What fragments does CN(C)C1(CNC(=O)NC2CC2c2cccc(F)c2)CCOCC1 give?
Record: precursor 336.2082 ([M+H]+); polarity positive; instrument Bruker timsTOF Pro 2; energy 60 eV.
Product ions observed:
- INTENSE (above 30% of base peak): 135.0609 [C9H8F+] / 115.0544 [C9H7+] / 109.0450 [C7H6F+]
- MODERATE (5-30%): 152.0874 [C9H11FN+] / 137.0640 [C8H8FN+] / 133.0451 [C9H6F+] / 97.0650 [C6H9O+] / 96.0809 [C6H10N+] / 83.0293 / 79.0541 [C6H7+] / 77.0389 [C6H5+] / 67.0547 [C5H7+]
- FAINT (below 5%): 117.0580 / 84.0813 [C5H10N+] / 81.0573 [C5H7N+] / 80.0494 [C5H6N+]
Collision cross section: 179.3
